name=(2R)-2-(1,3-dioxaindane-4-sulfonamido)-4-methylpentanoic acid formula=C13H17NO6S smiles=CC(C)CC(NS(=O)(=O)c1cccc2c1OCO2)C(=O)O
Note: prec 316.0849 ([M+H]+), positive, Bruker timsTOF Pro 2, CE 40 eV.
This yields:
ProductMz int       label
=============================
65.0364   7
68.0123   3         C3H2NO+
81.0332   5         C5H5O+
93.0331   4         C6H5O+
108.0434  4
110.0615  4         C6H8NO+
121.0290  100       C7H5O2+
123.0323  4
140.0543  3
152.0489  4
153.0661  9
166.0688  6
181.0802  4
183.0952  6
184.9839  4
184.9902  26        C7H5O4S+
CCS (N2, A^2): 172.5
